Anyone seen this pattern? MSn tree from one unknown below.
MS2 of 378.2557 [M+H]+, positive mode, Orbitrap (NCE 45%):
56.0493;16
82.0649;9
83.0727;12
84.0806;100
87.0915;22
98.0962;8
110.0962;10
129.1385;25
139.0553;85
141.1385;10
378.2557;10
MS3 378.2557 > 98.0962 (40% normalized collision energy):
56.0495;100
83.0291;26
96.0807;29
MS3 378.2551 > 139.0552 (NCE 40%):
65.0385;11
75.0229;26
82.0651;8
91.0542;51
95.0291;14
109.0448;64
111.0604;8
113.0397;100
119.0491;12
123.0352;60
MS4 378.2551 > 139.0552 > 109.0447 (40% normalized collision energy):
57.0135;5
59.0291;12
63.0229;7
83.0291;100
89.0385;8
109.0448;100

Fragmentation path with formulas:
C21H33FN3O2+ -(C15H21FN2O2)-> C6H12N+
C21H33FN3O2+ -(C13H25N3O)-> C8H8FO+ -(CH2O)-> C7H6F+
FORMULA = C21H32FN3O2
SMILES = C1(N2CCN(C(C)C)CC2)CCN(C(=O)C(C)Oc2cccc(F)c2)CC1
